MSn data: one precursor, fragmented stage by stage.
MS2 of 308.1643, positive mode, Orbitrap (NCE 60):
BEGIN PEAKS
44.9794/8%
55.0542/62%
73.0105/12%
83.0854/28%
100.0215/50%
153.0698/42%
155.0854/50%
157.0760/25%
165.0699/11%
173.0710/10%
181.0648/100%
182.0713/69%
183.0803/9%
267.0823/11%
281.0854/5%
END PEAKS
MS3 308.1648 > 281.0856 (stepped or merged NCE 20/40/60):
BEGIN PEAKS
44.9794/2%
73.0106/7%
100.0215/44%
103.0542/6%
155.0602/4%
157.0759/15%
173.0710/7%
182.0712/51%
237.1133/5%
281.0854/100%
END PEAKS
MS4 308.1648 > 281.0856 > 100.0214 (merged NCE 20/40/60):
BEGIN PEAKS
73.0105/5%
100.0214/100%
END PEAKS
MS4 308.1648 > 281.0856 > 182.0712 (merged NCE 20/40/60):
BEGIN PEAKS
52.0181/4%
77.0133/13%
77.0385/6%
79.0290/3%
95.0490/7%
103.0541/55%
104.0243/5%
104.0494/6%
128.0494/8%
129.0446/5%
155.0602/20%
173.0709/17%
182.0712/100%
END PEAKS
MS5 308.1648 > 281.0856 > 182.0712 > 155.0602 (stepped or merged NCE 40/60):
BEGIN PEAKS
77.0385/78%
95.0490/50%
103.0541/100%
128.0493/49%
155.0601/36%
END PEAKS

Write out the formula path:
C20H22NO2+ -(H11O)-> C20H11NO+ -(C7HN)-> C13H10O+
- Ionized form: [M+H]+
- What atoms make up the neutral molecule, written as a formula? C20H21NO2
- Which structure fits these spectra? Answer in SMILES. O=C(Cc1coc2ccc3ccccc3c12)NC1CCCCC1
